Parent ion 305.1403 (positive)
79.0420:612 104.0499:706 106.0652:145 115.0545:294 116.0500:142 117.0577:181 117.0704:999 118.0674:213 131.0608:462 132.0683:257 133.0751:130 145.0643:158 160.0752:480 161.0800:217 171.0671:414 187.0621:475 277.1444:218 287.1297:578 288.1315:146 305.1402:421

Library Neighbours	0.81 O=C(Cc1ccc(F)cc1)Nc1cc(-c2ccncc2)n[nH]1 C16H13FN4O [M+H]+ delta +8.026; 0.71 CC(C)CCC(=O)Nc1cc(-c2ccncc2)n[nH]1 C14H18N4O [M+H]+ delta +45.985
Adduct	[M+H]+
Neutral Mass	304.1324
Formula	C18H16N4O
Smiles	O=C(Nc1cc(-c2ccncc2)n[nH]1)C1(c2ccccc2)CC1
Instrument	Bruker timsTOF Pro 2
Collision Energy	40 eV
Ccs	181.8
